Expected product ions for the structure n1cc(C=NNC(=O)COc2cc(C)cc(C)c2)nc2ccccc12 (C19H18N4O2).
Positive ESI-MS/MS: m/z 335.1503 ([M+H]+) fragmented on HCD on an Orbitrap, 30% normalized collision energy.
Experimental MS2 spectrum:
[123.0804, 15]
[135.0804, 88]
[156.0556, 29]
[157.0762, 17]
[163.0755, 16]
[170.0714, 57]
[173.0823, 100]
[185.0823, 88]
